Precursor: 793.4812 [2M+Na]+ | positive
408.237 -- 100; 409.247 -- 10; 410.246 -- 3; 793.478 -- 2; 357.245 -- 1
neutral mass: 385.2478
formula: C21H31N5O2
precursor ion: C42H62N10NaO4+
instrument: Bruker timsTOF Pro 2
collision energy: stepped 20/40/60 eV
